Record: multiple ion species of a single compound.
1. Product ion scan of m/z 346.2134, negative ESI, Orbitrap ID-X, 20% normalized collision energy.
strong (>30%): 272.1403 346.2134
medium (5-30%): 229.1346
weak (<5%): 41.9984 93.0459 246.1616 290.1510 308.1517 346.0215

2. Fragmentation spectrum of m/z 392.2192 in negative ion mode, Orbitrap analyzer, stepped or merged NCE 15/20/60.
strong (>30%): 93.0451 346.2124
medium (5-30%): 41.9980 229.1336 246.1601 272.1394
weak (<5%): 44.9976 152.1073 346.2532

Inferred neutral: 347.2207 from 346.2134 as [M-H]-, 347.2210 from 392.2192 as [M+HCOO]-
1. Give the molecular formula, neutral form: C19H29N3O3
2. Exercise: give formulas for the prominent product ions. from the [M+HCOO]- precursor, 346.2124 C19H28N3O3-; 272.1394 C15H18N3O2-; 246.1601 C14H20N3O-; 229.1336 C14H17N2O-; 41.9980 CNO-
3. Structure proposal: c1cnccc1NC(=O)C1CCC(C(C)NC(=O)OC(C)(C)C)CC1
